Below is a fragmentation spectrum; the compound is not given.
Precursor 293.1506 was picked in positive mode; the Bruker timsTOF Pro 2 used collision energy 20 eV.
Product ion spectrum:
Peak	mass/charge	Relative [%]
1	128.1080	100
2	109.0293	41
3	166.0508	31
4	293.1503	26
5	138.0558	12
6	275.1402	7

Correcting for [M+H]+, the parent compound comes out at 293.1506 - 1.0073 = 292.1433 Da.
Formula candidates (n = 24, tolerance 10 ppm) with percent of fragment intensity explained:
C8H20N8O2S +1.1 ppm, 100%
C15H20N2O4 +3.5 ppm, 100%
C9H21N6O3P +7.0 ppm, 84%
C8H17FN8O3 +8.8 ppm, 84%
Candidate C15H20N2O4 preferred (+3.5 ppm, RDBE 7); candidates such as C8H20N8O2S achieve the same coverage only with more heteroatom kinds.
Formulas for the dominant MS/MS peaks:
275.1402 C15H19N2O3+, loss of water (H2O)
166.0508 C8H8NO3+, loss of C7H13NO
138.0558 C7H8NO2+, loss of C8H13NO2
128.1080 C7H14NO+, loss of C8H7NO3
109.0293 C6H5O2+, loss of C9H16N2O2
Each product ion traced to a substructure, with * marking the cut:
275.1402 *CCC1(CC*)CN(C(=O)CNC(=O)c2ccoc2C)C1
166.0508 *C(=O)CNC(=O)c1ccoc1C
138.0558 *CNC(=O)c1ccoc1C
128.1080 *N1CC2(CCOCC2)C1
Structure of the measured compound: 2-methyl-N-(2-{7-oxa-2-azaspiro[3.5]nonan-2-yl}-2-oxoethyl)furan-3-carboxamide, C15H20N2O4, Cc1occc1C(=O)NCC(=O)N1CC2(CCOCC2)C1.
